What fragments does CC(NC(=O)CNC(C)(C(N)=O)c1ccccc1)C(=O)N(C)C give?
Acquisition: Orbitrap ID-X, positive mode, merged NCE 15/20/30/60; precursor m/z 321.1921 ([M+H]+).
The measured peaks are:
mz,intensity,formula
276.1709,20,C15H22N3O2+
276.1346,28,C14H18N3O3+
248.1394,18,C13H18N3O2+
203.1178,37,C12H15N2O+
177.1022,31,C10H13N2O+
148.0755,53,C9H10NO+
132.0804,18,C9H10N+
120.0804,100,C8H10N+
103.0539,36,C8H7+
101.0707,31,C4H9N2O+
91.0538,29,
46.0650,35,C2H8N+
